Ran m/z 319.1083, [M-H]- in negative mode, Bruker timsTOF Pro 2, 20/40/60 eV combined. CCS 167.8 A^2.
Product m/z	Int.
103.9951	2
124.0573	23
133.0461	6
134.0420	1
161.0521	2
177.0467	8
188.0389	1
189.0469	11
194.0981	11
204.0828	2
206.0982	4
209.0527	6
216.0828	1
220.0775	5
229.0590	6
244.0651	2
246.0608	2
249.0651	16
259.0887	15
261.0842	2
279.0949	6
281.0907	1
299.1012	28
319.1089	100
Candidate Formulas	C14H16F4N2O2 (+2.5 ppm), C19H19ClF2 (+3.9 ppm), C9H17FN8O2S (-7.3 ppm); 58 CHNOPSFCl formulas within 10 ppm
Formula	C14H16F4N2O2
Fragments	299.1012 C14H14F3N2O2-, 259.0887 C14H12FN2O2-, 189.0469 C10H6FN2O-, 177.0467 C9H6FN2O-, 124.0573 C7H7FN-
Smiles	Cc1c(F)cc(C(=O)NCC(F)(F)F)cc1NC(=O)C(C)C
